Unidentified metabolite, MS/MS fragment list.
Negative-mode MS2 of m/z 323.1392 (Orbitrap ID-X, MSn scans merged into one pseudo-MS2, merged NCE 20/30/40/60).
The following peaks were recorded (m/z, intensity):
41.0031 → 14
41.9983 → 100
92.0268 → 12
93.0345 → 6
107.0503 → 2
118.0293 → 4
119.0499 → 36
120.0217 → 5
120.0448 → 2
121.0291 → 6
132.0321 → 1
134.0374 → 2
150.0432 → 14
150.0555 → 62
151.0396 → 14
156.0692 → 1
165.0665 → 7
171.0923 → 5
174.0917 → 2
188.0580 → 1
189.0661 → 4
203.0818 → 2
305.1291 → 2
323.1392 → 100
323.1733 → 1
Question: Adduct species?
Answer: [M-H]-
Question: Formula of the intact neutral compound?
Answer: C19H20N2O3
Question: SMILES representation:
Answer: CCC1=NN(C(=O)c2ccc(OC)cc2)C(O)(c2ccccc2)C1
